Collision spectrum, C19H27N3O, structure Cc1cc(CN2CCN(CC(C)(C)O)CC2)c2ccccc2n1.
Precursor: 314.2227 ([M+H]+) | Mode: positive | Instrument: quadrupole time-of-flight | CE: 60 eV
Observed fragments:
Major (> 30 %): m/z 144.081 [C10H10N+]
Moderate (5–30 %): m/z 97.076 [C5H9N2+] 99.092 [C5H11N2+] 115.055 116.050 127.055 [C10H7+] 128.050 [C9H6N+] 128.062 129.070 143.073 [C10H9N+] 156.081 [C11H10N+]
